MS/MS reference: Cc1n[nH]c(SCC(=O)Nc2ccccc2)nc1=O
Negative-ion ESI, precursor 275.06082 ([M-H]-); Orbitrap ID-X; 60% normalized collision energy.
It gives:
+++ (>30%): m/z 117.04527, 57.97516, 142.00734
++ (5-30%): m/z 41.99806, 201.07759, 97.97005, 41.01404
+ (<5%): m/z 68.00118, 156.02313, 72.97479, 92.04975, 85.04037
